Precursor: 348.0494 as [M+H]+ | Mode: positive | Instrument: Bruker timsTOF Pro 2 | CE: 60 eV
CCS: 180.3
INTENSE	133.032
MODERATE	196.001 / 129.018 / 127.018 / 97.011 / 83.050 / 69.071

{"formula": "C14H18ClNO3S2", "smiles": "CCSc1ccc(Cl)cc1NC(=O)CC1CCS(=O)(=O)C1"}
